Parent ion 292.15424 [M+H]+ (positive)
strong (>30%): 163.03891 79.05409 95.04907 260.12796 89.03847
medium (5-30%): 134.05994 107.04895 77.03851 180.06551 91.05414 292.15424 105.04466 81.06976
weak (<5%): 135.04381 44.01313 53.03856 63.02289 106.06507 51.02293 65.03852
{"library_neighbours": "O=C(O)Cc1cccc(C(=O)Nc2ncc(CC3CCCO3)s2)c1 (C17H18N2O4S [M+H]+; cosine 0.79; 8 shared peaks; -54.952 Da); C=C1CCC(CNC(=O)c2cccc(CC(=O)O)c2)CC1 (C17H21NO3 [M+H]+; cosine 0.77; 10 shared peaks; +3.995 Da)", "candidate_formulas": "C16H21NO4 (-0.3 ppm), C11H21F4NO3 (+4.1 ppm), C17H22FNS (+4.3 ppm), C9H18F5N5 (-4.4 ppm), C17H17N5 (-4.9 ppm); 11 CHNOPSFCl formulas within 5 ppm", "formula": "C16H21NO4", "fragments": "260.12796 C15H18NO3+; 163.03891 C9H7O3+; 134.05994 C8H8NO+; 107.04895 C7H7O+; 95.04907 C6H7O+; 89.03847 C7H5+; 79.05409 C6H7+; 77.03851 C6H5+", "neutral_losses": "CH4O (methanol) to 260.12796", "diagnostic_ions": "91.05414 = benzyl/tropylium, 77.03851 = phenyl", "groups": "carboxylic acid, amide, methoxy, benzene ring", "smiles": "COC1CCCCC1NC(=O)c1cccc(CC(=O)O)c1", "instrument": "Orbitrap ID-X, MSn scans merged into one pseudo-MS2", "collision_energy": "stepped or merged NCE 20/30/40/60"}
